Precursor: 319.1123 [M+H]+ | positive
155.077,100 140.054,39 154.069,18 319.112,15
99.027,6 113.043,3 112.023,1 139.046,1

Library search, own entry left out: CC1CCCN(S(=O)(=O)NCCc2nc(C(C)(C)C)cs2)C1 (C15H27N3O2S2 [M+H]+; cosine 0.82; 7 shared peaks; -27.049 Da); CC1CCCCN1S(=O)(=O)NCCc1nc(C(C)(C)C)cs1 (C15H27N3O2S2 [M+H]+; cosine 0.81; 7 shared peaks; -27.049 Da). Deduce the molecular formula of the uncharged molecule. C16H18N2O3S. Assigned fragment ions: 155.077 C8H13NS+; 154.069 C8H12NS+; 140.054 C7H10NS+. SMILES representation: CC(C)(C)c1csc(COc2cccc3c2NC(=O)CO3)n1. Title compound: 5-[(4-tert-butyl-1,3-thiazol-2-yl)methoxy]-3,4-dihydro-2H-1,4-benzoxazin-3-one. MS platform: Bruker timsTOF Pro 2. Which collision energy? 20/40/60 eV combined. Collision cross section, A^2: 171.0.
